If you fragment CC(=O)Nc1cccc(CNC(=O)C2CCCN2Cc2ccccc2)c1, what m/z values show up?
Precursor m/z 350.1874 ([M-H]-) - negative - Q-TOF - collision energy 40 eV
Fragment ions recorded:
{"productMz": [92.0490,119.0598,132.0464,145.0759,147.0696,163.0876,205.0926,205.0954,205.1007,217.0964,217.1022], "abundance": [2,5,3,5,6,100,5,4,13,3,3]}
